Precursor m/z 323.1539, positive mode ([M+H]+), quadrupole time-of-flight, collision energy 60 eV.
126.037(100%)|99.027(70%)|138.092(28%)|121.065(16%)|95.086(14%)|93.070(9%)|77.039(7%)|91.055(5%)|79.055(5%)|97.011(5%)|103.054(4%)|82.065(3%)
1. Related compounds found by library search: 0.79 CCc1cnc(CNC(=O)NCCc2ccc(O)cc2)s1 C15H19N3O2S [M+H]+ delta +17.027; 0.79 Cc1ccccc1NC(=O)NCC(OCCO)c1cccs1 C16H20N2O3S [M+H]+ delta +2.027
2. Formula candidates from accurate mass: C15H22N4O2S (+0.9 ppm), C7H21ClF2N8O2 (+6.9 ppm), C7H18F4N8O2 (-7.0 ppm); 38 CHNOPSFCl formulas within 10 ppm
3. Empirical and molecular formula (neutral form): C15H22N4O2S
4. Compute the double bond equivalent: 7
5. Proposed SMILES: CCc1cnc(CNC(=O)NC23CCCCC2NC(=O)C3)s1
